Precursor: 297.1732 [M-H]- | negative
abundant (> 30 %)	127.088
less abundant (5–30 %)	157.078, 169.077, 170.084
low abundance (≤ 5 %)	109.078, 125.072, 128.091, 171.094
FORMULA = C17H22N4O
SMILES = Cc1cccc(-c2[nH]ncc2CN2CCC(CC(N)=O)C2)c1
INSTRUMENT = Bruker timsTOF Pro 2
COLLISION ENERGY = 40 eV
CCS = 171.1
